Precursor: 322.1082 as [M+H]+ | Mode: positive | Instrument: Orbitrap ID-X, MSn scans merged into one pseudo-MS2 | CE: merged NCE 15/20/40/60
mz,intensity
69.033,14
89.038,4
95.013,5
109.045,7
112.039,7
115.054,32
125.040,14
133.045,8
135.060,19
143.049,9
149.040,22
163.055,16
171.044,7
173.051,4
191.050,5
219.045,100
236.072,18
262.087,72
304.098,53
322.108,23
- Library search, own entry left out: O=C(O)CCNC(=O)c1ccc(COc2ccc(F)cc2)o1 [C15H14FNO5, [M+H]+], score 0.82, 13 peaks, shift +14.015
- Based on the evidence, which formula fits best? C16H16FNO5
- What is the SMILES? CC(CC(=O)O)NC(=O)c1ccc(COc2ccc(F)cc2)o1
